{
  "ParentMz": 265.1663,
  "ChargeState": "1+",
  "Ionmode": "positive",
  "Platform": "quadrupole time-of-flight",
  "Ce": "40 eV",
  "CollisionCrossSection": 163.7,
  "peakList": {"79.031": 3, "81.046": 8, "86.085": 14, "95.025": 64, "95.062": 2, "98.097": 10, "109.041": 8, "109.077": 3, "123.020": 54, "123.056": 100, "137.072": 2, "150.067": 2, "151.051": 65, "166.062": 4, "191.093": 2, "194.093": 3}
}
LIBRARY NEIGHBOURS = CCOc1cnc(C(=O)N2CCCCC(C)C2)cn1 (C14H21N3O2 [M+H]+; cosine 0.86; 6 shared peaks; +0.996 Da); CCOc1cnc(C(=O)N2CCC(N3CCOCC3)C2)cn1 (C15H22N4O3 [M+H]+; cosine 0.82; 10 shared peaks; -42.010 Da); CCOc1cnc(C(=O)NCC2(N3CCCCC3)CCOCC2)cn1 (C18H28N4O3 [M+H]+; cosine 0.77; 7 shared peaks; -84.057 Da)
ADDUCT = [M+H]+
FORMULA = C13H20N4O2
SMILES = CCOc1cnc(C(=O)N2CCC(N(C)C)C2)cn1
NAME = 1-(5-ethoxypyrazine-2-carbonyl)-N,N-dimethylpyrrolidin-3-amine
